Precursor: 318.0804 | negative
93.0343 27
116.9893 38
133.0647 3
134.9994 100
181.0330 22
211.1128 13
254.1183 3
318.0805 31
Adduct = [M-H]-
Candidate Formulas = C16H17NO4S (-0.5 ppm), C8H21N3O6S2 (+1.6 ppm), C17H10FN5O (+2.3 ppm); 56 CHNOPSFCl formulas within 10 ppm
Formula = C16H17NO4S
Fragments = 181.0330 C9H9O2S-; 134.9994 C3H5NO3S-; 116.9893 C3H3NO2S-; 93.0343 C6H5O-
Rdbe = 9
Smiles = CC(C(N)=O)S(=O)(=O)Cc1ccccc1Oc1ccccc1
Instrument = Bruker timsTOF Pro 2
Collision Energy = stepped 20/40/60 eV
Ccs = 170.2
